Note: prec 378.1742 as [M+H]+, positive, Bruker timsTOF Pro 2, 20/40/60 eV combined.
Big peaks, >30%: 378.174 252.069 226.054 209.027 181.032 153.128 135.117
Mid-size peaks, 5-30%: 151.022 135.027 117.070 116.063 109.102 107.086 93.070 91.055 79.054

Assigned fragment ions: 252.069 C12H14NO3S+; 226.054 C10H12NO3S+; 209.027 C10H9O3S+; 181.032 C9H9O2S+; 153.128 C10H17O+; 135.117 C10H15+; 116.063 C9H8+; 93.070 C7H9+. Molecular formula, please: C20H27NO4S. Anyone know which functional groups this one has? amide; benzene ring. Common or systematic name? N-{1-oxaspiro[5.5]undecan-4-yl}-1,1-dioxo-3,4-dihydro-2H-1lambda6-benzothiopyran-4-carboxamide. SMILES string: O=C(NC1CCOC2(CCCCC2)C1)C1CCS(=O)(=O)c2ccccc21.
